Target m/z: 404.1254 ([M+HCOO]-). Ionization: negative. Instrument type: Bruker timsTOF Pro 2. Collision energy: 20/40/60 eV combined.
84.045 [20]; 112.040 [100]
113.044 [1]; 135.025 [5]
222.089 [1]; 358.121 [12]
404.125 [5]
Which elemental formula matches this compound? C18H18FN3O4
Annotated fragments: 358.121 C18H17FN3O4-, 112.040 C5H6NO2-, 84.045 C4H6NO-
Sum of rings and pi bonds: 11
Name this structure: 1-[1-(7-fluoro-1-benzofuran-2-carbonyl)azetidin-3-yl]-N-methyl-5-oxopyrrolidine-3-carboxamide
Structure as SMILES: CNC(=O)C1CC(=O)N(C2CN(C(=O)c3cc4cccc(F)c4o3)C2)C1
